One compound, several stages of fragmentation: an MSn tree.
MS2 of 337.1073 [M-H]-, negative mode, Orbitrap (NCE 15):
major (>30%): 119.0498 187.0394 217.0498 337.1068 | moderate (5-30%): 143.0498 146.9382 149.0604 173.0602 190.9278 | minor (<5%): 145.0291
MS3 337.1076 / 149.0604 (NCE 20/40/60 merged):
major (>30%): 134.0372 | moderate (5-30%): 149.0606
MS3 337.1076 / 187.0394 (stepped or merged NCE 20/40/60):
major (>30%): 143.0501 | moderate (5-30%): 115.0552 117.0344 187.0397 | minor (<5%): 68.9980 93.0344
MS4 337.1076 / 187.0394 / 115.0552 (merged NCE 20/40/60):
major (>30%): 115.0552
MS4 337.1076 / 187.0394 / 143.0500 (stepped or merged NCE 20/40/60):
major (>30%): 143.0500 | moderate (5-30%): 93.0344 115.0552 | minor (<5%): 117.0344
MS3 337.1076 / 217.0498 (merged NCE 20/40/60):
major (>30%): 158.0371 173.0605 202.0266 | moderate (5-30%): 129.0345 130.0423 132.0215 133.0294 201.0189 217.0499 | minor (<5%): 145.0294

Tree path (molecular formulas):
C20H17O5-, minus C11H8O3 gives C9H9O2-
C20H17O5-, minus C9H10O2 gives C11H7O3-, minus C2O3 gives C9H7-
C20H17O5-, minus C9H10O2 gives C11H7O3-, minus CO2 gives C10H7O-
C20H17O5-, minus C8H8O gives C12H9O4-
{"formula": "C20H18O5", "class": "Diarylheptanoids / Linear diarylheptanoids", "np_class": "Shikimates and Phenylpropanoids; Diarylheptanoids; Linear diarylheptanoids", "smiles": "COc1cc(C=CC(=O)CC(=O)C=Cc2ccc(O)cc2)ccc1O", "name": "Demethoxycurcumin", "main_family": "Zingiberaceae"}
